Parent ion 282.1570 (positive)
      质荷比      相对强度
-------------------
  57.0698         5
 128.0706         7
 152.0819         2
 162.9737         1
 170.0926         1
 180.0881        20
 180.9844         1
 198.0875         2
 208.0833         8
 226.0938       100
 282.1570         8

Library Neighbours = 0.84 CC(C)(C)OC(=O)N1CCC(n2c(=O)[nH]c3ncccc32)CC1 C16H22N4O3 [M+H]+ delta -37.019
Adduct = [M+H]+
Candidate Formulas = C10H24N3O4P (-2.6 ppm), C12H19N5O3 (+3.3 ppm), C10H21F2N5S (+4.1 ppm), C12H27NO2S2 (+5.0 ppm); 6 CHNOPSFCl formulas within 5 ppm
Formula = C12H19N5O3
Fragments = 226.0938 C8H12N5O3+; 208.0833 C8H10N5O2+; 180.0881 C7H10N5O+; 128.0706 C6H10NO2+; 57.0698 C4H9+
Neutral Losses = C4H8 (butene) to 226.0938
Smiles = CC(C)(C)n1nnc(C(=O)N2CCCCC2C(=O)O)n1
Instrument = Orbitrap ID-X
Collision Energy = 15% (normalized)
